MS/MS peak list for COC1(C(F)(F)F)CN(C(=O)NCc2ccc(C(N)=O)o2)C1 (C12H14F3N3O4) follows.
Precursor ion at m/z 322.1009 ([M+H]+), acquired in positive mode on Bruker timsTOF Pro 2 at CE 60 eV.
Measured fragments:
104.031 (999), 124.039 (809), 95.013 (467), 79.019 (378), 96.045 (346), 96.006 (157), 150.019 (117), 81.034 (101), 122.024 (98), 78.035 (75), 156.065 (62), 84.081 (57), 94.029 (42), 77.020 (40), 84.025 (35)
Ion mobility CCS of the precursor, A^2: 168.1
